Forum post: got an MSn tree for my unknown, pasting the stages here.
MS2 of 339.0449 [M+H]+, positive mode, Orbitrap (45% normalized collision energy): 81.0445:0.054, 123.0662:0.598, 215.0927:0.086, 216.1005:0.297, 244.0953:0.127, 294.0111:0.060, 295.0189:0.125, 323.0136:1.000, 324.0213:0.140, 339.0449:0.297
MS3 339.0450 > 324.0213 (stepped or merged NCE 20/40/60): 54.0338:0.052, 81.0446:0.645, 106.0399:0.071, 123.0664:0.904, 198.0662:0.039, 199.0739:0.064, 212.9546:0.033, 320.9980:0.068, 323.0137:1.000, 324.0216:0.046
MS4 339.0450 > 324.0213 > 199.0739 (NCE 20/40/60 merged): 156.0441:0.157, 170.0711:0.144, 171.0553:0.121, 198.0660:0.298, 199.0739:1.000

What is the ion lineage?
C13H16BrN4O2+ -(CH3)-> C12H13BrN4O2+
{"formula": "C13H15BrN4O2", "smiles": "c1c(Cc2cnc(N)nc2N)cc(OC)c(OC)c1Br"}
